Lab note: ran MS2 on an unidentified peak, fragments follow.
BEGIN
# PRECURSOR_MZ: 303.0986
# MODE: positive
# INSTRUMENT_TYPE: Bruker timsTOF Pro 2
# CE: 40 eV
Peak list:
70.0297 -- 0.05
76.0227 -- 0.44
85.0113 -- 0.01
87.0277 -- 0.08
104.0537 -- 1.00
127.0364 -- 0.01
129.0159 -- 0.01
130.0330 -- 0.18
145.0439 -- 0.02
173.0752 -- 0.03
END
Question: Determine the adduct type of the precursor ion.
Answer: [M+H]+
Question: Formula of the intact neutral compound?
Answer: C13H16F2N2O2S
Question: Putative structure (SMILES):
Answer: O=C(NCCOc1ccc(F)cc1F)N1CCSCC1
